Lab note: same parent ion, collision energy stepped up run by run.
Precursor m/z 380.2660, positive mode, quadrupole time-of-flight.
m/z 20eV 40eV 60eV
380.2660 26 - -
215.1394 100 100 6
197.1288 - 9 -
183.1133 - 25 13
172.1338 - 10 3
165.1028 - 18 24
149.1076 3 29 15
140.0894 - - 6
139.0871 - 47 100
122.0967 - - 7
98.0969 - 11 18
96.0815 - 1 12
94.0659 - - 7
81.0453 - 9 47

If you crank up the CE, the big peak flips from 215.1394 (C10H19N2O3+) to 139.0871 (C7H11N2O+).
adduct	[M+H]+
fragments	215.1394 C10H19N2O3+; 183.1133 C9H15N2O2+; 172.1338 C9H18NO2+; 165.1028 C9H13N2O+; 149.1076 C9H13N2+; 139.0871 C7H11N2O+; 98.0969 C6H12N+; 96.0815 C6H10N+
formula	C19H33N5O3
smiles	COCC(O)CN1CCC(NC(=O)NCc2ccn(C3CCCC3)n2)CC1
